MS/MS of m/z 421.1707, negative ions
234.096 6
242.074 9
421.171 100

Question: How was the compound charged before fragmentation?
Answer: [M-H]-
Question: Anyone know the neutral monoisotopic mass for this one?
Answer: 422.1776
Question: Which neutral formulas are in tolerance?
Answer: C23H26N4O2S (+0.8 ppm), C13H27N8O6P (-2.7 ppm), C19H34O6S2 (-4.0 ppm), C16H23FN10OS (+4.4 ppm); 83 CHNOPSFCl formulas within 5 ppm
Question: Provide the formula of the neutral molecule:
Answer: C23H26N4O2S
Question: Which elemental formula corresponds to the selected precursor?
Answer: C23H25N4O2S-
Question: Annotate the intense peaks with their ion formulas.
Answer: 234.096 C13H16NOS-
Question: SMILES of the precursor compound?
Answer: Cn1c(CNC(=O)C2CCc3sc(C(=O)N4CCCC4)cc3C2)nc2ccccc21
Question: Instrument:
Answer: Orbitrap ID-X
Question: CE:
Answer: 20% (normalized)
